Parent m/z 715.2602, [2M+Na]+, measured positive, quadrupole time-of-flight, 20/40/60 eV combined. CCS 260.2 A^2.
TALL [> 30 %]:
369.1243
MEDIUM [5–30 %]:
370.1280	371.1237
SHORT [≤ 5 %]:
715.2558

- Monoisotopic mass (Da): 346.1351
- Anyone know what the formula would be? C18H22N2O3S
- Annotated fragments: 369.1243 C18H22N2NaO3S+
